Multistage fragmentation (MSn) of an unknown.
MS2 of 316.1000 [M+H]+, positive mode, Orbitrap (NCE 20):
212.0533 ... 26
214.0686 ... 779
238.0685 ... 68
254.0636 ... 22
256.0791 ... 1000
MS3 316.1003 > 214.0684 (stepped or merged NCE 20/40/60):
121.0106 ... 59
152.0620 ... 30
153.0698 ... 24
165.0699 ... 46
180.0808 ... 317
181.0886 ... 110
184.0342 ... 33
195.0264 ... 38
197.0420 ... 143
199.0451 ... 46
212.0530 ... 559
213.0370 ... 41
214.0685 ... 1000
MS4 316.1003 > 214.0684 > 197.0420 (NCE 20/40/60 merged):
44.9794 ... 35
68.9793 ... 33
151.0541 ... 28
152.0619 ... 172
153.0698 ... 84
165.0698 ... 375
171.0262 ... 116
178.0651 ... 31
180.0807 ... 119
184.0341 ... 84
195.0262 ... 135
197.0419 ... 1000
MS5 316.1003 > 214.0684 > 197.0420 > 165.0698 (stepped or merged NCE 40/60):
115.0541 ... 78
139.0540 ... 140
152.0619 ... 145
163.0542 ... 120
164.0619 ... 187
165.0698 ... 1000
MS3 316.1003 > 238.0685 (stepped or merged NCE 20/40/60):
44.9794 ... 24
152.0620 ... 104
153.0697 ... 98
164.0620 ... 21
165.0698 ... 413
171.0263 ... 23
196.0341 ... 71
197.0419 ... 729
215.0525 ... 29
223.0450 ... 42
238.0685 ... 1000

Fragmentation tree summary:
C17H18NO3S+ -(C4H6O3)-> C13H12NS+ -(H3N)-> C13H9S+ -(S)-> C13H9+
C17H18NO3S+ -(C2H6O3)-> C15H12NS+
Formula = C17H17NO3S
Smiles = c1cc(Sc2ccccc2COC(C)=O)ccc1NC(C)=O
